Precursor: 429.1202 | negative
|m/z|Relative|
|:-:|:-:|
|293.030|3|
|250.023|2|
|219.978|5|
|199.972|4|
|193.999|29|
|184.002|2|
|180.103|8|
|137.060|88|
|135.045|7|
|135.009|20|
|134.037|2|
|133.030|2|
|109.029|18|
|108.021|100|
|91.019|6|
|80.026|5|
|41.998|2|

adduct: [M-H]-
formula: C20H22ClF3N2O3
fragments: 193.999 C7H4ClF3N-; 180.103 C10H14NO2-; 137.060 C8H9O2-
smiles: CCOc1cccc(OCCN(C)C)c1C(=O)Nc1ccc(Cl)c(C(F)(F)F)c1
instrument: Orbitrap ID-X
collision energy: NCE 60%
